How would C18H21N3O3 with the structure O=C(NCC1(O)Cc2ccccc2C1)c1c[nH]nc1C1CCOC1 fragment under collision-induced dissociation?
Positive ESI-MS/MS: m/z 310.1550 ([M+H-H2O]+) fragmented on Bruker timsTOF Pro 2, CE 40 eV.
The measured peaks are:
165.0695 (6), 147.0552 (7), 137.0964 (7), 137.0686 (9), 135.0544 (11), 129.0695 (100), 128.0613 (10), 119.0612 (28), 109.0786 (6), 80.0488 (6)
Ion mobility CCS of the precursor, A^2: 179.3
